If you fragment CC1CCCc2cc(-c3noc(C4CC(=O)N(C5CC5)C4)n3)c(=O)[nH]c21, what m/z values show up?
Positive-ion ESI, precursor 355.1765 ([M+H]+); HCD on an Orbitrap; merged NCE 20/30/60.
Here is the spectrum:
TALL (> 30 %): [204.1133 355.1760]
MEDIUM (5–30 %): [189.0897 148.0504 124.0757 258.1240 188.0820 286.1190]
SHORT (≤ 5 %): [70.0650 96.0806 84.0442]
